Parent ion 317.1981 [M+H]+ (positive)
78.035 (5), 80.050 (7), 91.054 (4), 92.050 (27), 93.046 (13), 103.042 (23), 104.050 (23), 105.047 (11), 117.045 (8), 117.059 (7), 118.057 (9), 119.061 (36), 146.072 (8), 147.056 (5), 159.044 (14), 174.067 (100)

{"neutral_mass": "316.1899", "formula": "C17H24N4O2", "fragments": "174.067 C9H8N3O+; 93.046 C5H5N2+; 92.050 C6H6N+", "rdbe": "8", "groups": "amide, alcohol, pyrazole", "smiles": "Cn1ncc(C(=O)N2CCC(O)CC(C)(C)C2)c1-n1cccc1", "instrument": "Bruker timsTOF Pro 2", "collision_energy": "60 eV"}
